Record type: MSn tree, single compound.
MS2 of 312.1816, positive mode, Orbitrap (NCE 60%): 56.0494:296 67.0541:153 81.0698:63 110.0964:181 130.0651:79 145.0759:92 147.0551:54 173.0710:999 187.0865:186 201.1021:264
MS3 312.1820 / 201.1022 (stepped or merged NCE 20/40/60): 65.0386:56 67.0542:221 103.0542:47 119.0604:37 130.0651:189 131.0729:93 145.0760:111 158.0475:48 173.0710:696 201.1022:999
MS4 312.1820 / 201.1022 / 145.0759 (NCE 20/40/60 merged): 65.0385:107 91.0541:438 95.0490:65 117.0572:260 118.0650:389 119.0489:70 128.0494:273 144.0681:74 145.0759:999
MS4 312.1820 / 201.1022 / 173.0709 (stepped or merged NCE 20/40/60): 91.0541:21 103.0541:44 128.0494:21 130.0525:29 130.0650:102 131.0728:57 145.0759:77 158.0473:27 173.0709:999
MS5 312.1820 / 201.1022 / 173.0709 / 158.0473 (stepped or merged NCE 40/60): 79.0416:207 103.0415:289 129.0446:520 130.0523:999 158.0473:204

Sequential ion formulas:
C17H22N5O+, minus C5H9N3 gives C12H13N2O+, minus C3H4O gives C9H9N2+
C17H22N5O+, minus C5H9N3 gives C12H13N2O+, minus C2H4 gives C10H9N2O+, minus CH3 gives C9H6N2O+
Adduct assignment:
[M+H]+
Best-fit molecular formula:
C17H21N5O
Proposed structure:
N1(CCn2cccn2)CCC(n2c(=O)[nH]c3ccccc32)CC1
